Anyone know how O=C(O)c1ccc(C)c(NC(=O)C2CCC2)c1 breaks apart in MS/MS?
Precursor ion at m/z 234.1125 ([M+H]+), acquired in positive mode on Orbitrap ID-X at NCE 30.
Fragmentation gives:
| Product m/z | Relative | ion |
| :--- | :--- | :--- |
| 216.1018 | 100 | C13H14NO2+ |
| 55.0539 | 34 | C4H7+ |
| 160.0753 | 11 | C10H10NO+ |
| 188.0703 | 10 | C11H10NO2+ |
| 108.0804 | 10 | C7H10N+ |
| 105.0332 | 5 | C7H5O+ |
| 152.0705 | 4 | C8H10NO2+ |
| 83.0487 | 3 | C5H7O+ |
